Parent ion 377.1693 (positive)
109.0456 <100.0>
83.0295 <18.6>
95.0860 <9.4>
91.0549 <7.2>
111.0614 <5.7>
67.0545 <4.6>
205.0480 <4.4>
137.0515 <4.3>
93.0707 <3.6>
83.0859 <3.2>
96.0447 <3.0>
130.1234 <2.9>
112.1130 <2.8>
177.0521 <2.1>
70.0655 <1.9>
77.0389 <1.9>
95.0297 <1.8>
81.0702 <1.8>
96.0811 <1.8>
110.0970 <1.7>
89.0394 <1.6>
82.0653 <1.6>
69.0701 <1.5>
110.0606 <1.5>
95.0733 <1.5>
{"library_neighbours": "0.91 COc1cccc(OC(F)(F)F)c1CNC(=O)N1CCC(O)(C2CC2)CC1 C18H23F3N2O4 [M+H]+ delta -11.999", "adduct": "[M+H]+", "formula": "C17H23F3N2O4", "fragments": "205.0480 C9H8F3O2+, 95.0860 C7H11+, 83.0859 C6H11+, 67.0545 C5H7+", "smiles": "COc1cccc(OC(F)(F)F)c1CNC(=O)N1CC(C)C(C)(CO)C1", "instrument": "Bruker timsTOF Pro 2", "collision_energy": "60 eV", "ccs": "183.1"}
